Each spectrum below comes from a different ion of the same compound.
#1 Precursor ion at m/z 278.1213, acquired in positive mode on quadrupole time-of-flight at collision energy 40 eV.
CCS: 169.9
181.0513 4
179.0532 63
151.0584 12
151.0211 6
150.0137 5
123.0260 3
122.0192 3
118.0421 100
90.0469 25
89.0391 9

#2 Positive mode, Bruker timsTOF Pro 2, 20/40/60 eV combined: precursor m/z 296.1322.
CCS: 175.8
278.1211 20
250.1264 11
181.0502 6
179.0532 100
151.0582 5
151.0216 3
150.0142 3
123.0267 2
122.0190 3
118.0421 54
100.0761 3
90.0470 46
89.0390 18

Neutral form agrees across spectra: 295.1246 from 278.1213 as [M+H-H2O]+; 295.1249 from 296.1322 as [M+H]+.
- From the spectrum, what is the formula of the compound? C15H21NO3S
- Assigned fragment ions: from the [M+H]+ precursor, 278.1211 C15H20NO2S+; 179.0532 C10H11OS+; 118.0421 C8H6O+; 90.0470 C7H6+; 89.0390 C7H5+
- Translate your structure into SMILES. CCSCc1ccc(C(=O)NCC(C)(C)C(=O)O)cc1
- Compound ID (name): 3-({4-[(ethylsulfanyl)methyl]phenyl}formamido)-2,2-dimethylpropanoic acid
